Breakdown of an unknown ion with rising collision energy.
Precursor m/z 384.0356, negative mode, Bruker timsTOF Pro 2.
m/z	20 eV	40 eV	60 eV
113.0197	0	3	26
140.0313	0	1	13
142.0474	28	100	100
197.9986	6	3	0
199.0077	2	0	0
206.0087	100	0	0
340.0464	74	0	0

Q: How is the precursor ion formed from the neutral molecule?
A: [M-H]-
Q: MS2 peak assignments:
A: 340.0464 C15H12F2NO4S-, 142.0474 C7H6F2N-, 140.0313 C7H4F2N-, 113.0197 C6H3F2-
Q: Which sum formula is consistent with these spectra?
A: C16H13F2NO6S
Q: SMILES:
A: CN(c1ccc(F)c(F)c1)S(=O)(=O)c1cc2c(c(C(=O)O)c1)OCCO2
